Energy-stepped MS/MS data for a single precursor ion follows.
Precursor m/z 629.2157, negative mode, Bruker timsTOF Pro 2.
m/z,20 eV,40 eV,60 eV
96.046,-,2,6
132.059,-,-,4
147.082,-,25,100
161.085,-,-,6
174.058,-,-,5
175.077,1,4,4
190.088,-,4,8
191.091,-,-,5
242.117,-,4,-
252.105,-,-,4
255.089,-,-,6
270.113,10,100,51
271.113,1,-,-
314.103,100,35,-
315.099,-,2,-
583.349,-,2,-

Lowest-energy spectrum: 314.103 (C17H16NO5-) on top. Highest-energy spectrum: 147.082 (C10H11O-) on top.
- What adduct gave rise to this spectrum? [2M-H]-
- Can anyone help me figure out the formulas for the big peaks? 314.103 C17H16NO5-; 270.113 C16H16NO3-; 147.082 C10H11O-
- Molecular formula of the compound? C17H17NO5
- Can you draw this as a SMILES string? Cc1cc2c(cc1C)OC(C(=O)NCc1ccc(C(=O)O)o1)C2
- Can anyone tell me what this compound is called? 5-{[(5,6-dimethyl-2,3-dihydro-1-benzofuran-2-yl)formamido]methyl}furan-2-carboxylic acid
